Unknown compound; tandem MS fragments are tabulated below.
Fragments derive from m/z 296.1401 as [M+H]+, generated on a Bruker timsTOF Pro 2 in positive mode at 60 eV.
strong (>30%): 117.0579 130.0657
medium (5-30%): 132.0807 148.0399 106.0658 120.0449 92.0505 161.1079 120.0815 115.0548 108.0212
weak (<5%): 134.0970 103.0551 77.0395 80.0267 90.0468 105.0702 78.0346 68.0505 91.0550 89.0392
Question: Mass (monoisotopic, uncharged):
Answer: 295.1321
Question: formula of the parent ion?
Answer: C17H18N3O2+
Question: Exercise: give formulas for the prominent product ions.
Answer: 161.1079 C10H13N2+, 148.0399 C8H6NO2+, 132.0807 C9H10N+, 130.0657 C9H8N+, 120.0449 C7H6NO+, 117.0579 C8H7N+, 106.0658 C7H8N+, 92.0505 C6H6N+
Question: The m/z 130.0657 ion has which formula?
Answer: C9H8N+
Question: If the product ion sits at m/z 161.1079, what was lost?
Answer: C7H5NO2
Question: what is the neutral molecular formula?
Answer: C17H17N3O2
Question: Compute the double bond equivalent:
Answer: 11
Question: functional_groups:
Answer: phenol, tertiary amine, benzene ring, pyridine, pyrrolidine
Question: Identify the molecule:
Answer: 2-{[3-(pyridin-3-yl)pyrrolidin-1-yl]methyl}-1,3-benzoxazol-6-ol
Question: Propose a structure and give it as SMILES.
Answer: Oc1ccc2nc(CN3CCC(c4cccnc4)C3)oc2c1
